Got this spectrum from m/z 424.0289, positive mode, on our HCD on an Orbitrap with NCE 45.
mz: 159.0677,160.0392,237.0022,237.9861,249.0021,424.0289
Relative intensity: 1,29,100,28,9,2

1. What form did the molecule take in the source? [M+H]+
2. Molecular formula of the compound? C20H14BrN3O3
3. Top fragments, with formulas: 249.0021 C11H10BrN2+; 237.0022 C10H10BrN2+; 160.0392 C9H6NO2+
4. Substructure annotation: amide, imide, benzene ring, pyridine, aryl bromide
5. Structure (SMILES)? c1cccc2c1C(=O)N(CC(=O)Nc1cc(C)nc3ccc(Br)cc13)C2=O
